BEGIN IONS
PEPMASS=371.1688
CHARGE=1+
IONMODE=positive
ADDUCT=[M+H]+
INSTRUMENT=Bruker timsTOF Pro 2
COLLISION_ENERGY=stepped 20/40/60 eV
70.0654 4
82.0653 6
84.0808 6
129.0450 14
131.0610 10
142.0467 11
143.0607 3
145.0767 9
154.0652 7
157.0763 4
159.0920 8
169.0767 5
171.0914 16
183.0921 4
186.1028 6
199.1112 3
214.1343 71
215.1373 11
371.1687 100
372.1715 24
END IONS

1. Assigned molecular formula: C20H20F2N4O
2. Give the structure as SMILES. N#Cc1ccccc1N1CCCN(CC(=O)Nc2ccc(F)c(F)c2)CC1
